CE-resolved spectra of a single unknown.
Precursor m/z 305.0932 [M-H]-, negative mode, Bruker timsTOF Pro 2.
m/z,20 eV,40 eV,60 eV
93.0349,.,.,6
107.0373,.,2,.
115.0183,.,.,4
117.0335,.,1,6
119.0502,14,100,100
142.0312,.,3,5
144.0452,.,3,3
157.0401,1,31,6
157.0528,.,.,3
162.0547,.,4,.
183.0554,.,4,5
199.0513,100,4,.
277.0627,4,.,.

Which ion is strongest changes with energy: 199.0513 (C11H7N2O2-) at the low end, 119.0502 (C8H7O-) at the high end.
FORMULA	C18H14N2O3
SMILES	c1c(-c2noc(CCc3ccc(O)cc3)n2)oc2ccccc12
